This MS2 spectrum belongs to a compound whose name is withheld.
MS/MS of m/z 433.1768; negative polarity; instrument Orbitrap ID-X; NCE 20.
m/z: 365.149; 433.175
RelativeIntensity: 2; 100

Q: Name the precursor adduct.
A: [M-H]-
Q: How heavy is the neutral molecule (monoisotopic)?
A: 434.1842
Q: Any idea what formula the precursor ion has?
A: C25H25N2O5-
Q: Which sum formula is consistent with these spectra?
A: C25H26N2O5
Q: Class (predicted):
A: Anilides
Q: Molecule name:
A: JW 55
Q: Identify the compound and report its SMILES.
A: COc1ccc(C2(CNC(=O)c3ccc(NC(=O)c4ccco4)cc3)CCOCC2)cc1
